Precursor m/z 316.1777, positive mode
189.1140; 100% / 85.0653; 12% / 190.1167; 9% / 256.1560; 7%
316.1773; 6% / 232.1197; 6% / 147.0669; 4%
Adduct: [M+H]+
Formula: C16H21N5O2
Fragments: 256.1560 C14H18N5+; 189.1140 C10H13N4+; 85.0653 C5H9O+
Groups: methoxy; pyrimidine
Smiles: COC(c1nc(-c2cnc(C3CCCC3)nc2N)no1)C1CC1
Instrument: Bruker timsTOF Pro 2
Collision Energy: 40 eV
Ccs: 183.3
